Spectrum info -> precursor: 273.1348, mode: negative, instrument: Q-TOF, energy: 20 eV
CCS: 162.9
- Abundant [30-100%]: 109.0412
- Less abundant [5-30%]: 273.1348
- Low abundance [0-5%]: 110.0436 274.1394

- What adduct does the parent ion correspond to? [M-H]-
- Enter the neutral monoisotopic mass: 274.1430
- Deduce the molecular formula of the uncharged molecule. C14H18N4O2
- Structure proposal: Cc1nn(C)c(C)c1CCC(=O)Nc1ncccc1O
